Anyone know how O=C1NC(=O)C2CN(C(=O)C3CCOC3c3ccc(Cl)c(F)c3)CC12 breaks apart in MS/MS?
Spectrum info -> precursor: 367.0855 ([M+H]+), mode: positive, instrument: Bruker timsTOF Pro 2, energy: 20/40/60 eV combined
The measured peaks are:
intense	167.046 [C7H7N2O3+], 281.049 [C13H11ClFN2O2+]
moderate	69.034 [C4H5O+], 96.045 [C5H6NO+], 124.040 [C6H6NO2+], 141.066, 143.006 [C7H5ClF+], 146.053 [C10H7F+], 148.069 [C10H9F+], 183.037 [C10H9ClF+], 209.093 [C10H13N2O3+], 227.027 [C11H9ClFO2+], 367.086 [C17H17ClFN2O4+]
faint	68.050 [C4H6N+], 78.035, 134.052 [C9H7F+], 147.061 [C10H8F+], 181.022 [C10H7ClF+], 337.075 [C16H15ClFN2O3+], 349.075 [C17H15ClFN2O3+]
